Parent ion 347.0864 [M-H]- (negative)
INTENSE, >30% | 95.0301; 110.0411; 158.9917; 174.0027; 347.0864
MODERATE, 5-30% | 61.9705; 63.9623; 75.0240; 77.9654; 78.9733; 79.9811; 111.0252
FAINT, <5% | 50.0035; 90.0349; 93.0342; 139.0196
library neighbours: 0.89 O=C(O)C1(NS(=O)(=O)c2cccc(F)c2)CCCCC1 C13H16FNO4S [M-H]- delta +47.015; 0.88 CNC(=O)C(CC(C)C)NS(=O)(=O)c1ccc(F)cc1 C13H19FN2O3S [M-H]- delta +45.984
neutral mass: 348.0944
candidate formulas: C14H21ClF4OS (-0.3 ppm), C17H17FN2O3S (-2.1 ppm), C19H18ClFO3 (+2.4 ppm), C17H14F6O (-3.5 ppm), C9H16ClF3N6O3 (+3.5 ppm); 57 CHNOPSFCl formulas within 5 ppm
formula: C17H17FN2O3S
precursor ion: C17H16FN2O3S-
fragments: 174.0027 C6H5FNO2S-; 158.9917 C6H4FO2S-; 95.0301 C6H4F-; 79.9811 H2NO2S-; 78.9733 HNO2S-; 75.0240 C6H3-; 63.9623 O2S-; 61.9705 NOS-
smiles: c1(C2NC(=O)CCC2NS(=O)(=O)c2ccc(F)cc2)ccccc1
name: rac-4-fluoro-N-[(2R,3S)-6-oxo-2-phenylpiperidin-3-yl]benzene-1-sulfonamide
instrument: Orbitrap ID-X, MSn scans merged into one pseudo-MS2
collision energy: merged NCE 20/40/45/60
